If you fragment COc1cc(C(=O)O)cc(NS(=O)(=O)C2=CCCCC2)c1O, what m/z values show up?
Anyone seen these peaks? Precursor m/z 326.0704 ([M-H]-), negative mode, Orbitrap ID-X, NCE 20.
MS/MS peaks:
TALL:
180.0296 [C8H6NO4-] 326.0704 [C14H16NO6S-]
MEDIUM:
108.0450 [C6H6NO-] 145.0324 [C6H9O2S-] 181.0375 [C8H7NO4-] 182.0452 [C8H8NO4-]
